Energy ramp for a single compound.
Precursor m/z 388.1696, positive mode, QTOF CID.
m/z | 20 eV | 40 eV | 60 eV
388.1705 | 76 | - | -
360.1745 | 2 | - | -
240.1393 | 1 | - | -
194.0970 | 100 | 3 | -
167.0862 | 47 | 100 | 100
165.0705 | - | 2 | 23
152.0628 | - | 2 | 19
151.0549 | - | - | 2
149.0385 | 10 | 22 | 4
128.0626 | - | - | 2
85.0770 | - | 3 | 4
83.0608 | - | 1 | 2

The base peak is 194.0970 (C14H12N+) when the collision energy is low and 167.0862 (C13H11+) when it is high.
1. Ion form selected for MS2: [M+H]+
2. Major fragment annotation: 194.0970 C14H12N+, 167.0862 C13H11+, 165.0705 C13H9+, 152.0628 C12H8+
3. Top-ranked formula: C20H25N3O3S
4. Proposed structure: CN(C)S(=O)(=O)N1CCN(C(=O)Cc2ccc(-c3ccccc3)cc2)CC1
